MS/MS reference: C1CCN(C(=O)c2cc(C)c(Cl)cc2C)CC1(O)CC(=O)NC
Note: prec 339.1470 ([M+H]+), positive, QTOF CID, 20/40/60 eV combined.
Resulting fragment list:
strong (>30%): 139.0317 [C8H8Cl+] 167.0269 [C9H8ClO+]
medium (5-30%): 77.0392 [C6H5+] 96.0813 [C6H10N+] 103.0549 [C8H7+] 155.1186 [C8H15N2O+] 321.1377 [C17H22ClN2O2+] 339.1489 [C17H24ClN2O3+]
